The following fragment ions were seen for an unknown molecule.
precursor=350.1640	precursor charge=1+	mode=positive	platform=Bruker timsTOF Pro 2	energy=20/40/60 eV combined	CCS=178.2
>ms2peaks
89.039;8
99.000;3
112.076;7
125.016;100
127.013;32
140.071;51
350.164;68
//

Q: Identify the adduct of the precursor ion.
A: [M+H]+
Q: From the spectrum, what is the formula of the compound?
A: C18H24ClN3O2
Q: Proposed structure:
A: CN1CCC(C(=O)N2CCN(Cc3ccc(Cl)cc3)CC2)CC1=O
